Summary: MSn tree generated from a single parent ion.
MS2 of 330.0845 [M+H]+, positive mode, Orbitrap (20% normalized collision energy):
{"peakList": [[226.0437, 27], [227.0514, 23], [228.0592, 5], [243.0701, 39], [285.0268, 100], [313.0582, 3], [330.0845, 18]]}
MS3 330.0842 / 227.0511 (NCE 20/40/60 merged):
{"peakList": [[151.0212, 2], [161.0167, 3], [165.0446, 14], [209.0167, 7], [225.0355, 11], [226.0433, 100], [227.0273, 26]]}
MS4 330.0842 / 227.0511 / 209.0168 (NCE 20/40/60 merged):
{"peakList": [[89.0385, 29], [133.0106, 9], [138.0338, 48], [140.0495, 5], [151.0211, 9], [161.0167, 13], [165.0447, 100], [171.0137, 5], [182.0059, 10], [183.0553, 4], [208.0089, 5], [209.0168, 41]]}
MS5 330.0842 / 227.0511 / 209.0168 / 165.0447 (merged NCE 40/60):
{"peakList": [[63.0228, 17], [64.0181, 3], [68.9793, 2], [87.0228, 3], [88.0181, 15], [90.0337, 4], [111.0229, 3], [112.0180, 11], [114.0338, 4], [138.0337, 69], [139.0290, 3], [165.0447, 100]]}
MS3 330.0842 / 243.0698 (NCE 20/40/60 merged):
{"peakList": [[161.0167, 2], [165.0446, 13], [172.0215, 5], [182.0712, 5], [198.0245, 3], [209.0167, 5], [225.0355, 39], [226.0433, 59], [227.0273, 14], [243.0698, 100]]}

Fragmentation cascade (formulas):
C15H16N5S2+, minus C3H7N2S gives C12H9N3S+, minus H4N gives C12H5N2S+, minus CS gives C11H5N2+
C15H16N5S2+, minus C3H5NS gives C12H11N4S+
FORMULA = C15H15N5S2
SMILES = CCNC(=S)NNc1ncnc2scc(-c3ccccc3)c12
